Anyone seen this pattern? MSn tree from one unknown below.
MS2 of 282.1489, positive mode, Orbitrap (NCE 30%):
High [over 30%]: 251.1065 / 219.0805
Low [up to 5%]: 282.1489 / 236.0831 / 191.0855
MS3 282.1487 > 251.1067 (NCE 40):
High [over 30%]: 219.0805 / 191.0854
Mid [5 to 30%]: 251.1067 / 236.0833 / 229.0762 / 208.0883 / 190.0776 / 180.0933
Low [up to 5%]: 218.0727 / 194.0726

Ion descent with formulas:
C18H20NO2+ -(CH5N)-> C17H15O2+
Which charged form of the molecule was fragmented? [M+H]+
What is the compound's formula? C18H19NO2
What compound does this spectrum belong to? (-)-Lirinidine
Connectivity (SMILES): COc1cc2c3c(c1O)-c1ccccc1CC3N(C)CC2
What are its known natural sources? Liriodendron tulipifera, Annona purpurea and 2 more
